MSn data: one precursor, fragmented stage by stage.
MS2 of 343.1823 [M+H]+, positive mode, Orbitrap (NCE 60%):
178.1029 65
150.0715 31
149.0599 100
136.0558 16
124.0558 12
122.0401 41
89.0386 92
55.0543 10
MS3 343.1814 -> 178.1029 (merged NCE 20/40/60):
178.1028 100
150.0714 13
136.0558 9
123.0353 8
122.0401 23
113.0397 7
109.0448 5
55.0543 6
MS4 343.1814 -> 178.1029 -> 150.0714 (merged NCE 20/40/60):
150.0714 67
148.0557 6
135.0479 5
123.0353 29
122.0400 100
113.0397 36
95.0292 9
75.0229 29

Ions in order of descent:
C20H24FN2O2+ -(C9H11NO2)-> C11H13FN+ -(C2H4)-> C9H9FN+
FORMULA	C20H23FN2O2
SMILES	COCc1ccc(C(=O)NC2CCCN(c3ccccc3F)C2)cc1
